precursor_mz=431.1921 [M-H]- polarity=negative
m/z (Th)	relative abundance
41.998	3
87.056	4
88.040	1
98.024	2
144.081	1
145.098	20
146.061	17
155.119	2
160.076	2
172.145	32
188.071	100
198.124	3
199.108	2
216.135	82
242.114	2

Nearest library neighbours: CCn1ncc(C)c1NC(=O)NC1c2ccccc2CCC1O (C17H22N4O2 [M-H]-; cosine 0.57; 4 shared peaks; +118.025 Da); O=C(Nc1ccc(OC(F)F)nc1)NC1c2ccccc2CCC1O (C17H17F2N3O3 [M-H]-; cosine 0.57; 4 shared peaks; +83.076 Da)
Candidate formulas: C13H31F2N8O2PS (-0.6 ppm), C23H33N2O2PS (-1.5 ppm), C21H28N4O6 (-3.5 ppm), C27H26F2N2O (-4.5 ppm), C12H30F2N10OS2 (-4.6 ppm); 67 CHNOPSFCl formulas within 5 ppm
What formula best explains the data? C21H28N4O6
State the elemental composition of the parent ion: C21H27N4O6-
For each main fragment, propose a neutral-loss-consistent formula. 216.135 C9H18N3O3-, 188.071 C11H10NO2-, 172.145 C8H18N3O-, 146.061 C9H8NO-, 145.098 C6H13N2O2-, 87.056 C3H7N2O-, 41.998 CNO-
Key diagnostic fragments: 41.998 = cyanate
Q: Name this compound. D-Ala-Lys-AMCA
Structure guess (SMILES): c1cc2c(C)c(CC(=O)NCCCCC(NC(=O)C(C)N)C(=O)O)c(=O)oc2cc1N
Instrument: Orbitrap ID-X
Collision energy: NCE 45%
